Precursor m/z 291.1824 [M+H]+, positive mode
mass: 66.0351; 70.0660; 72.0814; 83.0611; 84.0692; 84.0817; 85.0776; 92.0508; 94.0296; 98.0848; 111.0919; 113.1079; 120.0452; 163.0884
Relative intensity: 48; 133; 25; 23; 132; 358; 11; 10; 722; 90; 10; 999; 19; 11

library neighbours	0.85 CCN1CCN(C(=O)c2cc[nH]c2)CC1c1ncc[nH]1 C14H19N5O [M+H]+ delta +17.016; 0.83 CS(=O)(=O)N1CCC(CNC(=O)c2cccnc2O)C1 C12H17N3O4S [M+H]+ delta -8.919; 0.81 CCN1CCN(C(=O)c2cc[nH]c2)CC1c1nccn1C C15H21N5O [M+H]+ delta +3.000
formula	C15H22N4O2
fragments	113.1079 C6H13N2+; 94.0296 C5H4NO+; 84.0817 C5H10N+
groups	amide; tertiary amine; piperazine
name	N-cyclopropyl-2-[4-(1H-pyrrole-2-carbonyl)piperazin-1-yl]propanamide
smiles	CC(C(=O)NC1CC1)N1CCN(C(=O)c2ccc[nH]2)CC1
instrument	Bruker timsTOF Pro 2
collision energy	60 eV
ccs	175.5
